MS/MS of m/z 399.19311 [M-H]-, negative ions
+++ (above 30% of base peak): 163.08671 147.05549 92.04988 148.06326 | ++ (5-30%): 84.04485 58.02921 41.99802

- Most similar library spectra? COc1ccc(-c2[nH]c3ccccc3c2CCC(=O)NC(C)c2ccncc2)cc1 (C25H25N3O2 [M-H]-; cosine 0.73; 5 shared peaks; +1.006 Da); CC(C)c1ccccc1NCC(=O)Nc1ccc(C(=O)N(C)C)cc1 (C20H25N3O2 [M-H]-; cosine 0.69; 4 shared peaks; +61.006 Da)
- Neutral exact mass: 400.2012
- State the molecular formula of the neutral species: C23H24N6O
- Marker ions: 41.99802 = cyanate
- Which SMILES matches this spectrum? n1ccn2c(NCCC(=O)NC(C)c3ccccn3)c(-c3ccc(C)cc3)nc2c1
- Instrument: Orbitrap ID-X
- Energy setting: NCE 60
